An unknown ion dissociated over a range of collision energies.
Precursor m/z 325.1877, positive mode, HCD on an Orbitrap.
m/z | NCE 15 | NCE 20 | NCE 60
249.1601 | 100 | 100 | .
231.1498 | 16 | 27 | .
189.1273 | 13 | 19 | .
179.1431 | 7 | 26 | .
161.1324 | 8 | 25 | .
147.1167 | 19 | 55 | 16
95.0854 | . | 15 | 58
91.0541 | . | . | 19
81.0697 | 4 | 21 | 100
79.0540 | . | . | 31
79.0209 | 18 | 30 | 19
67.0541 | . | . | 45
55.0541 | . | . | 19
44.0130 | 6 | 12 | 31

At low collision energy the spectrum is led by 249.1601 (C14H21N2O2+); at high energy, 81.0697 (C6H9+) takes over.
- Which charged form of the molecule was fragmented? [M+H]+
- Assign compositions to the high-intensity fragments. 249.1601 C14H21N2O2+; 231.1498 C14H19N2O+; 179.1431 C12H19O+; 161.1324 C12H17+; 95.0854 C7H11+; 81.0697 C6H9+; 67.0541 C5H7+; 55.0541 C4H7+
- From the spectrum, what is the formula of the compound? C15H24N4O4
- Proposed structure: NC(=O)c1noc(C(CCCC2CCCCC2)CC(=O)NO)n1
